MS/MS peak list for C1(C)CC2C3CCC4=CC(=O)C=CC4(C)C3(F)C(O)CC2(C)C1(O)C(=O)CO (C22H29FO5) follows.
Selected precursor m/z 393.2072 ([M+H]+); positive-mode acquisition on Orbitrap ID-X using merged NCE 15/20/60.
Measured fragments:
- S >30%: 107.0854 [C8H11+] 119.0854 [C9H11+] 121.0647 [C8H9O+] 147.0805 [C10H11O+] 159.0805 [C11H11O+] 171.0807 [C12H11O+] 279.1753 [C17H24FO2+] 355.1912 [C19H28FO5+]
- M 5-30%: 95.0854 [C7H11+] 105.0698 [C8H9+] 153.0911 [C9H13O2+] 237.1278 [C17H17O+]
